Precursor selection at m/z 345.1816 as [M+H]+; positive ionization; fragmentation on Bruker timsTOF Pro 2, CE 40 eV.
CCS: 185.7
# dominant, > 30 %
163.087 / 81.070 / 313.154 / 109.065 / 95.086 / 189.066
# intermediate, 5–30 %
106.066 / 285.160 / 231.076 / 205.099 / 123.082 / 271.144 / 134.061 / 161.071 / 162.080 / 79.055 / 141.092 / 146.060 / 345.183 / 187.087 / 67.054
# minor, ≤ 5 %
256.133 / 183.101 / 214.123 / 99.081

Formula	C19H24N2O4
Smiles	c12c(NC(=O)CC3(CC(=O)OC)CCCC3)cccc1C(=O)N(C)C2
